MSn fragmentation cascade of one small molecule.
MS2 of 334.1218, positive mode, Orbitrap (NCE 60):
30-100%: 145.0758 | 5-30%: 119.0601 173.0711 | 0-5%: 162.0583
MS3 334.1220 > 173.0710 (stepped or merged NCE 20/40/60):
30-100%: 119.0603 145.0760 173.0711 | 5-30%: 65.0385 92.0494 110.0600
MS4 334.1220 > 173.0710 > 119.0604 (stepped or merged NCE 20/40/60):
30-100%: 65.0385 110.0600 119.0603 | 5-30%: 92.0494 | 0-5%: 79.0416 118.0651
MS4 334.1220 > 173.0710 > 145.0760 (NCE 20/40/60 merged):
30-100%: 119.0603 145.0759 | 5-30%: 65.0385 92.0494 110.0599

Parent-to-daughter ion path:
C16H20N3O3S+ -(C6H11NO2S)-> C10H9N2O+ -(C3H2O)-> C7H7N2+
C16H20N3O3S+ -(C6H11NO2S)-> C10H9N2O+ -(CO)-> C9H9N2+
adduct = [M+H]+
formula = C16H19N3O3S
smiles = Cc1cccn2cc(CC(=O)N3CC4CS(=O)(=O)CC4C3)nc12
